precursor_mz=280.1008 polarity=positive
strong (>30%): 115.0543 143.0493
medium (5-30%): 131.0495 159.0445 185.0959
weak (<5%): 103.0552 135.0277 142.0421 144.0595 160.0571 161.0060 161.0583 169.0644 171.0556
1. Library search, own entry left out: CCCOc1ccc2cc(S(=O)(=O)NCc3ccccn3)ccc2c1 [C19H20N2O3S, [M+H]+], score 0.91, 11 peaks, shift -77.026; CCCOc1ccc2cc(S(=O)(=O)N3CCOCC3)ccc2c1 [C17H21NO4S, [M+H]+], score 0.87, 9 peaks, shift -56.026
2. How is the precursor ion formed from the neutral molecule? [M+H]+
3. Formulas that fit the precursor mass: C14H17NO3S (+2.2 ppm), C12H19F2NS2 (+3.0 ppm), C10H17NO8 (-6.8 ppm), C6H13F4N5O3 (-6.9 ppm), C7H14FN7O2S (+7.7 ppm); 24 CHNOPSFCl formulas within 10 ppm
4. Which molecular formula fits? C14H17NO3S
5. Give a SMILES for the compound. CCCOc1ccc2cc(S(=O)(=O)NC)ccc2c1
6. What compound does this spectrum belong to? N-methyl-6-propoxynaphthalene-2-sulfonamide
7. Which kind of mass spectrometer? Bruker timsTOF Pro 2
8. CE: 40 eV
9. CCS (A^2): 229.5
